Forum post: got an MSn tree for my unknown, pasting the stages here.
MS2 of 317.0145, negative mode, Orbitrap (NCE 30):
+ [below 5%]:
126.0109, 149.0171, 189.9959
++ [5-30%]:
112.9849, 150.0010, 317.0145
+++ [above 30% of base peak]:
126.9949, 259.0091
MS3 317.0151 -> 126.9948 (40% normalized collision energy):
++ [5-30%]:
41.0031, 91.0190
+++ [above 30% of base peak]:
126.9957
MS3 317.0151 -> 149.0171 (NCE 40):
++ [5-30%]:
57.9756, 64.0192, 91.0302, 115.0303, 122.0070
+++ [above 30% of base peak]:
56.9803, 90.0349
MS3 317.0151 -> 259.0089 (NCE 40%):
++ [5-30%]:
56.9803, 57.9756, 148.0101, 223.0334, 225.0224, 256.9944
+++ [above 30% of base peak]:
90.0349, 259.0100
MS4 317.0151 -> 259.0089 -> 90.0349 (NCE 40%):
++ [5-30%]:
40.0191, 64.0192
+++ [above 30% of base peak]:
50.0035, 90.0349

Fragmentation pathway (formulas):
C15H10ClN2O2S- -(C9H6N2OS)-> C6H4ClO-
C15H10ClN2O2S- -(C2H2O2)-> C13H8ClN2S-
Question: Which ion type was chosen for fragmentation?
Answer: [M-H]-
Question: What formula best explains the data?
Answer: C15H11ClN2O2S
Question: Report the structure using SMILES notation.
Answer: O=C(COc1ccc(Cl)cc1)Nc1ccc2ncsc2c1
